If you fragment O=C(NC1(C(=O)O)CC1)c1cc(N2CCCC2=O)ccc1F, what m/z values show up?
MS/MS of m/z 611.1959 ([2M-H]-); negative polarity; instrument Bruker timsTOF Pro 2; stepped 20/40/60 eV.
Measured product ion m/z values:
data = [(158.061, 0.03, "C10H8NO-"), (178.067, 0.25, "C10H9FNO-"), (201.066, 0.06, "C11H9N2O2-"), (241.098, 0.06, "C14H13N2O2-"), (285.087, 0.06, "C15H13N2O4-"), (305.094, 1.00, "C15H14FN2O4-")]
